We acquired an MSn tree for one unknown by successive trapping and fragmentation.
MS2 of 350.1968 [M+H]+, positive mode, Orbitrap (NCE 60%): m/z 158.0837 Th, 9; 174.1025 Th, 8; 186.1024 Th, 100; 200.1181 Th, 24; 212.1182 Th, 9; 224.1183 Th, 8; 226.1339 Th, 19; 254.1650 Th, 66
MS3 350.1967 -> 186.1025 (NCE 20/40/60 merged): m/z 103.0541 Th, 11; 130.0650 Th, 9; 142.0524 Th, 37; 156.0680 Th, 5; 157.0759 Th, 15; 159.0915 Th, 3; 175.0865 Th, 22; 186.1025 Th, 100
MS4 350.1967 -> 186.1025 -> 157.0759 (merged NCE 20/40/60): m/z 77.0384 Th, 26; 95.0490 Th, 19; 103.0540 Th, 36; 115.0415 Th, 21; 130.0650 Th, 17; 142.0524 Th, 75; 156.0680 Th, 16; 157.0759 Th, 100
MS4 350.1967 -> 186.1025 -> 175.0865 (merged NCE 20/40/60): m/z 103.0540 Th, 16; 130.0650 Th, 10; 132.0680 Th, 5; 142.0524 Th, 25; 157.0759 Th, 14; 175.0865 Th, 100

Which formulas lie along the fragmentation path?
C20H24N5O+ -(C9H12N2O)-> C11H12N3+ -(CH3N)-> C10H9N2+
formula	C20H23N5O
smiles	Cc1cc(C)c2ccc(N3CCC(COc4cnccn4)CC3)nc2n1
